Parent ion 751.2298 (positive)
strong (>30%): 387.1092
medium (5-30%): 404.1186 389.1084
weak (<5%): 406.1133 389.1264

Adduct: [2M+Na]+
Proposed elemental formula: C16H20N4O4S
Elemental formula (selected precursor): C32H40N8NaO8S2+
Instrument: Bruker timsTOF Pro 2
Energy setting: 20 eV
CCS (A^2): 259.2
